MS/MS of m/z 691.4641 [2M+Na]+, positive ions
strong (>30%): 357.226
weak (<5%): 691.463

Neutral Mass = 334.2369
Formula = C18H30N4O2
Instrument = Bruker timsTOF Pro 2
Collision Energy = 20/40/60 eV combined
Ccs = 266.9
